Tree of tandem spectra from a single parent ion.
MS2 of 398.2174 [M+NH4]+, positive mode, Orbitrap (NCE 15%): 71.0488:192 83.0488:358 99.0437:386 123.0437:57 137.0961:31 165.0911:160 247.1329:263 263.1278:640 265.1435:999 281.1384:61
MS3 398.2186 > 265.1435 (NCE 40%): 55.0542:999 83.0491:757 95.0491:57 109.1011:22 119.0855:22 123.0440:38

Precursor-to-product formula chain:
C20H32NO7+ -(C5H11NO3)-> C15H21O4+
FORMULA: C20H28O7
CLASS: Prenol lipids / Monoterpenoids
NP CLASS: Terpenoids / Sesquiterpenoids
SMILES: CC=C(C)C(=O)OC1C=C(CO)C(=O)C(OC(=O)C(C)=CCO)C1C(C)C
